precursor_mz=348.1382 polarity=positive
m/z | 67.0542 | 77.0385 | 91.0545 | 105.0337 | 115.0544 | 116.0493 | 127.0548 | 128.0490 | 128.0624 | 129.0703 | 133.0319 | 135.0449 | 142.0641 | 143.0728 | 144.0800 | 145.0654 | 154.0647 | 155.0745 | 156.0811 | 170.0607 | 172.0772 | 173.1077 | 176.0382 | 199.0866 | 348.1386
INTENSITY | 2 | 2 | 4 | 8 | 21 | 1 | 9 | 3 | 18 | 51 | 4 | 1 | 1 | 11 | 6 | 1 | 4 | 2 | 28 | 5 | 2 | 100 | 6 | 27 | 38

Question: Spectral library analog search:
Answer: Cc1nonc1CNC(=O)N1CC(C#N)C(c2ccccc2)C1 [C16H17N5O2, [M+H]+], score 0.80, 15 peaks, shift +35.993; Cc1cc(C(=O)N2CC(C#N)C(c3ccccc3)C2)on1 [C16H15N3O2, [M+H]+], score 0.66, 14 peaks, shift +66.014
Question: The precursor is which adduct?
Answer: [M+H]+
Question: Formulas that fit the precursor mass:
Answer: C17H21N3O3S (+1.6 ppm), C22H18FNO2 (-3.6 ppm), C12H28Cl2N3O2P (+3.8 ppm), C19H22ClNO3 (+6.1 ppm); 72 CHNOPSFCl formulas within 10 ppm
Question: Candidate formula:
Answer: C17H21N3O3S
Question: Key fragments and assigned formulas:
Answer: 173.1077 C11H13N2+; 156.0811 C11H10N+; 129.0703 C10H9+
Question: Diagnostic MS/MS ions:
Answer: 91.0545 = benzyl/tropylium
Question: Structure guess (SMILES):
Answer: N#CC1CN(C(=O)NCC2CCCS2(=O)=O)CC1c1ccccc1
Question: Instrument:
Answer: Bruker timsTOF Pro 2
Question: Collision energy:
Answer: stepped 20/40/60 eV
Question: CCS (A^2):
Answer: 185.1
